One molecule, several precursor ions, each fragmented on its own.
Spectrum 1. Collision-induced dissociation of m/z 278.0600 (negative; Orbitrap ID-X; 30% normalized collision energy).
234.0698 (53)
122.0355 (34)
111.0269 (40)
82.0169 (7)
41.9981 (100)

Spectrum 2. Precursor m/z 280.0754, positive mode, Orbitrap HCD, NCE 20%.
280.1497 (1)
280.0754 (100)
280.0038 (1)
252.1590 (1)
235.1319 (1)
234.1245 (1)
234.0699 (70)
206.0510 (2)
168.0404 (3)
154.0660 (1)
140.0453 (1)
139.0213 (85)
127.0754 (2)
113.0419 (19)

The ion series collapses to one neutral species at 279.0673 from 278.0600 as [M-H]-, 279.0681 from 280.0754 as [M+H]+.
formula: C12H13N3O3S
fragments: from the [M+H]+ precursor, 234.0699 C11H12N3OS+; 168.0404 C6H6N3O3+; 139.0213 C7H7OS+; 113.0419 C6H9S+
smiles: Cc1cc(C(=O)Nc2cnn(CC(=O)O)c2)sc1C
